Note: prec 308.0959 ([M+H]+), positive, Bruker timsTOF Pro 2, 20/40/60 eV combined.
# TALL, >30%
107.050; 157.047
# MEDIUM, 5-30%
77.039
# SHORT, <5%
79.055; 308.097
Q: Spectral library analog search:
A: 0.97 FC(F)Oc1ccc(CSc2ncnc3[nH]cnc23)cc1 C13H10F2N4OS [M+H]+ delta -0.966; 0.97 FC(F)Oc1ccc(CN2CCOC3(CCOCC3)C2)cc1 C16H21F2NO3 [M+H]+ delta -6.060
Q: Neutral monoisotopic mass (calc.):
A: 307.0881
Q: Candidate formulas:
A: C12H18FNO5S (-1.1 ppm), C13H11F2N5O2 (+1.8 ppm), C18H14ClN3 (+3.3 ppm); 48 CHNOPSFCl formulas within 10 ppm
Q: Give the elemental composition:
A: C13H11F2N5O2
Q: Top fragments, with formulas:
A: 157.047 C8H7F2O+
Q: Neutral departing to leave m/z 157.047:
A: C5H5N5O
Q: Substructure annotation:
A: benzene ring, pyrazole
Q: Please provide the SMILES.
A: Cn1ncc2c(=O)n(Cc3ccc(OC(F)F)cc3)nnc21
